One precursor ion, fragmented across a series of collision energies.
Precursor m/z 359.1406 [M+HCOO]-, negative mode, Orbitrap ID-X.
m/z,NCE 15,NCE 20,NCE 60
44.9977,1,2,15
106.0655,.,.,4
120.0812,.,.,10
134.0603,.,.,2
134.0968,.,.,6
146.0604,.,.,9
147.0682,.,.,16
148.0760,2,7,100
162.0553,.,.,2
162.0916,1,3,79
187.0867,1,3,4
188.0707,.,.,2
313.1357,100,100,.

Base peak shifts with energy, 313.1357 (C18H18FN2O2-) first, then 148.0760 (C9H10NO-) at the top of the ramp.
Can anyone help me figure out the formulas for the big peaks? 313.1357 C18H18FN2O2-; 162.0916 C10H12NO-; 148.0760 C9H10NO-; 147.0682 C9H9NO-
What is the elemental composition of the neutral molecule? C18H19FN2O2
Translate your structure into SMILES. O=C(COc1ccnc2c1CCCC2)NCc1ccccc1F
